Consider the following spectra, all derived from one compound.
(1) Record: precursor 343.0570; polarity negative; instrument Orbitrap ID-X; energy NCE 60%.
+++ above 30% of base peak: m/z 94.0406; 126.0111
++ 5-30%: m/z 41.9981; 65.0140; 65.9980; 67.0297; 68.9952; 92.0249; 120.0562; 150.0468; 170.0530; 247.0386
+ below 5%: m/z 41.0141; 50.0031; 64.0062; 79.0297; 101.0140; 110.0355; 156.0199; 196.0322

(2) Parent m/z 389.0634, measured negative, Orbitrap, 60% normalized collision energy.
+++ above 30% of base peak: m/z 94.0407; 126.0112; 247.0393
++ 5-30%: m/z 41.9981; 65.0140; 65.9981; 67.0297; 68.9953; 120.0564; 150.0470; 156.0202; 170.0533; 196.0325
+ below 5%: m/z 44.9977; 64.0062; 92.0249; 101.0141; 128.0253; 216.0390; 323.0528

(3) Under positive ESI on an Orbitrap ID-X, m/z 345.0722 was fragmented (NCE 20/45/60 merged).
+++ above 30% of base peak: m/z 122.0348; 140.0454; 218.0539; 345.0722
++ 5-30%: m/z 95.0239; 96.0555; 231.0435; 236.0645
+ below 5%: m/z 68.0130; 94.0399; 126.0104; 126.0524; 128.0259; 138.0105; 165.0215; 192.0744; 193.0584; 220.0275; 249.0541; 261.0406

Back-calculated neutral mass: 344.0643 from 343.0570 as [M-H]-, 344.0652 from 389.0634 as [M+HCOO]-, 344.0649 from 345.0722 as [M+H]+.
Q: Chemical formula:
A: C14H12ClF3N4O
Q: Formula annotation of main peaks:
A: from the [M-H]- precursor, 150.0468 C7H5FN3-; 120.0562 C6H6N3-; 94.0406 C4H4N3-; 67.0297 C3H3N2-; 65.0140 C3HN2-
Q: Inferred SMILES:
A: O=C(Nc1ccc(Cl)cc1)c1cnn2c1NCCC2C(F)(F)F
